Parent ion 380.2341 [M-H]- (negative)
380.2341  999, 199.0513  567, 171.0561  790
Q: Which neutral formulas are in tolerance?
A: C23H31N3O2 (-0.7 ppm), C21H36NO3P (-5.0 ppm), C15H32FN5O5 (+6.9 ppm); 31 CHNOPSFCl formulas within 10 ppm
Q: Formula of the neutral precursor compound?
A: C23H31N3O2
Q: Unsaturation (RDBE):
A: 10
Q: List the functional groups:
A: amide, benzene ring, pyrrolidine, pyrimidine
Q: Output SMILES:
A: O=C(CCc1nc2ccccc2c(=O)[nH]1)N1CCCC1CCC1CCCCC1
Q: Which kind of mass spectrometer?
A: Bruker timsTOF Pro 2
Q: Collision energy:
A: 20/40/60 eV combined
Q: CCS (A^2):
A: 193.1
